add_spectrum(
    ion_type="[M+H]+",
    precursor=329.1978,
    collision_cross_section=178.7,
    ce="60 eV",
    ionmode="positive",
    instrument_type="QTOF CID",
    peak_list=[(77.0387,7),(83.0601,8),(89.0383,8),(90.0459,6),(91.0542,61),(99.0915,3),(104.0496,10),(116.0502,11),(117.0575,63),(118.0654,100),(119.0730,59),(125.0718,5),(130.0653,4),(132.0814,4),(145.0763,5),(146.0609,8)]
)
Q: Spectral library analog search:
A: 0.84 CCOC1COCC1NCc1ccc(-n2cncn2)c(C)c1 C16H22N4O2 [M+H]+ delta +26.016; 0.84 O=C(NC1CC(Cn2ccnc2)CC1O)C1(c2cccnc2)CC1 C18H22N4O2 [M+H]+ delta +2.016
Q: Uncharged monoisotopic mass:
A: 328.1899
Q: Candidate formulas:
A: C10H26ClFN8O (+0.9 ppm), C18H24N4O2 (+1.8 ppm), C17H28O6 (+5.9 ppm), C12H29ClN4O4 (+8.5 ppm); 29 CHNOPSFCl formulas within 10 ppm
Q: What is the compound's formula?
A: C18H24N4O2
Q: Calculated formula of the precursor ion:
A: C18H25N4O2+
Q: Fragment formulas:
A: 118.0654 C8H8N+; 117.0575 C8H7N+; 91.0542 C7H7+
Q: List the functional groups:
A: amide; aniline nitrogen; benzene ring
Q: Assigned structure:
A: o1nc(CCCC)nc1CNc1cc(C(=O)NC2CC2)ccc1C
